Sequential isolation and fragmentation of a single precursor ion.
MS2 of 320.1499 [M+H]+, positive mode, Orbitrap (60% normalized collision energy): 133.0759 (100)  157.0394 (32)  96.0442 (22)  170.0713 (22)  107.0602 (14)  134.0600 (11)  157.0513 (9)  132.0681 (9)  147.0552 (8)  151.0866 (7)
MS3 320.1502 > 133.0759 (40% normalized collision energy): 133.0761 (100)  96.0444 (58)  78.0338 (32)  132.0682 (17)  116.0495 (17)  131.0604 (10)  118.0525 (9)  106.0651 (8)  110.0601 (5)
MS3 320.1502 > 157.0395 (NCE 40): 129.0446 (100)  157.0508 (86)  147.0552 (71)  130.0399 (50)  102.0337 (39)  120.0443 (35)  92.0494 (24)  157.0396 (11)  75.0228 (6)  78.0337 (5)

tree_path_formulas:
C18H18N5O+ -(C10H9N3O)-> C8H9N2+
C18H18N5O+ -(C9H13N3)-> C9H5N2O+
Formula	C18H17N5O
Smiles	CN(C(=O)c1ccc2nccnc2c1)C1CN(c2ccccn2)C1
